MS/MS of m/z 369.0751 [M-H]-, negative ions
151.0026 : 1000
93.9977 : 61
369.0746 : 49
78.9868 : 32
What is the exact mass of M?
370.0821
Predicted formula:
C16H19FN2O3S2
Deduced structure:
CS(=O)(=O)NCC1CCCN(C(=O)c2cc3cc(F)ccc3s2)C1
Assigned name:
N-{[1-(5-fluoro-1-benzothiophene-2-carbonyl)piperidin-3-yl]methyl}methanesulfonamide
Which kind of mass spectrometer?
Bruker timsTOF Pro 2
Collision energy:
40 eV
Collision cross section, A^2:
181.9
